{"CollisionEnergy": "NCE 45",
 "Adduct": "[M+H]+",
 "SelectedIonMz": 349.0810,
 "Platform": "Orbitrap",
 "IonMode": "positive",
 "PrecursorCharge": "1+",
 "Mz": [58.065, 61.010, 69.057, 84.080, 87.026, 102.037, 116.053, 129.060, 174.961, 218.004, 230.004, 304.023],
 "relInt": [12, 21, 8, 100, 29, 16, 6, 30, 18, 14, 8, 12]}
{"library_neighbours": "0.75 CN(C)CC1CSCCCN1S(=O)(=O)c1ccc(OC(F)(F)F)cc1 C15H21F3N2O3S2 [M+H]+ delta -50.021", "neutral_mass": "348.0733", "formula": "C14H21ClN2O2S2", "fragments": "129.060 C6H11NS+; 87.026 C4H7S+; 84.080 C5H10N+", "smiles": "CN(C)CC1CSCCCN1S(=O)(=O)c1cccc(Cl)c1"}
